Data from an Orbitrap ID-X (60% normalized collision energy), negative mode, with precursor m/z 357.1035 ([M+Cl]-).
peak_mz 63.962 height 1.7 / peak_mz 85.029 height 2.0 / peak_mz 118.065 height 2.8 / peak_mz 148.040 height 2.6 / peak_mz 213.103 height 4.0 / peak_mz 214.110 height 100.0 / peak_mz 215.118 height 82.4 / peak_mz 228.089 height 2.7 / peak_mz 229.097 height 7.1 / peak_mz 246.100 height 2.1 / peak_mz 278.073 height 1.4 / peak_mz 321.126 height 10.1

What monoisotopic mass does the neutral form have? 322.1351
Candidate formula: C16H22N2O3S
Precursor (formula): C16H22ClN2O3S-
Identify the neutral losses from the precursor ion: ClH (hydrogen chloride) to 321.126
Output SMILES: CC(C)S(=O)(=O)Nc1ccc2c(c1)CN(C(=O)C1CC1)CC2
